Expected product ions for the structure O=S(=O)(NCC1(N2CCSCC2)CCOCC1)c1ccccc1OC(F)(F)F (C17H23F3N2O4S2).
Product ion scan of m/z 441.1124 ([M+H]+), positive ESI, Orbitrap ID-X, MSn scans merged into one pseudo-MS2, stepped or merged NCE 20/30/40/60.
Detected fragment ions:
ms2 <- data.frame(x = c(44.0494, 76.0213, 82.0649, 97.0645, 104.0526, 123.0351, 308.0561, 441.1117),
  rel_int = c(40, 35, 22, 35, 100, 23, 67, 47),
  annotation = c("C2H6N+", "C2H6NS+", "C5H8N+", "C6H9O+", "C4H10NS+", NA, "C12H13F3NO3S+", "C17H24F3N2O4S2+"))
